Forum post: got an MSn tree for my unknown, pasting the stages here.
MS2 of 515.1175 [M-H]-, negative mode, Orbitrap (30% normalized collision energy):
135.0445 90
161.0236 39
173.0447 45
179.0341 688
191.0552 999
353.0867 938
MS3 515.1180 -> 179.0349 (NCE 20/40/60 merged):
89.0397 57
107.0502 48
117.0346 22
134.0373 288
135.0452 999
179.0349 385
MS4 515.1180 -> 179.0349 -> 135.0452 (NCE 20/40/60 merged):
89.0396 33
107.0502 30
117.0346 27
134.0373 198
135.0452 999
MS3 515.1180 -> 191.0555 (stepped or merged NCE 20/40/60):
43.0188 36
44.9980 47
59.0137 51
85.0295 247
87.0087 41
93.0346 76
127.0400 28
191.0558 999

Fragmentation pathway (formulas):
C25H23O12- -(C16H16O8)-> C9H7O4- -(CO2)-> C8H7O2-
C25H23O12- -(C18H12O6)-> C7H11O6-
What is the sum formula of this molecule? C25H24O12. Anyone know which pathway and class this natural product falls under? Shikimates and Phenylpropanoids; Phenylpropanoids (C6-C3); Cinnamic acids and derivatives. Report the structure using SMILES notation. O=C(C=Cc1ccc(O)c(O)c1)OC1CC(O)(C(=O)O)CC(OC(=O)C=Cc2ccc(O)c(O)c2)C1O. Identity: Dicaffeoylquinic acid. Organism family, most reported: Asteraceae.
